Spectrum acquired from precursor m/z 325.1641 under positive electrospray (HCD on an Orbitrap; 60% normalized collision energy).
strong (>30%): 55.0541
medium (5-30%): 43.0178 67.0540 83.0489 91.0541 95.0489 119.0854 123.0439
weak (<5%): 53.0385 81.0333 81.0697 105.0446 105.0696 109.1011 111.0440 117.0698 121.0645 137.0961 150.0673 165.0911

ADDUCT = [M+H]+
CANDIDATE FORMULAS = C15H26F2O3S (-0.8 ppm), C11H17FN10O (-0.8 ppm), C17H24O6 (-1.4 ppm); 16 CHNOPSFCl formulas within 5 ppm
FORMULA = C17H24O6
RDBE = 6
CLASS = Monoterpenoids
SMILES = C(C)(C)C1C(OC(=O)C(C)=CC)C=C(CO)C(=O)C1OC(C)=O
MAIN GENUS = Sphaeranthus
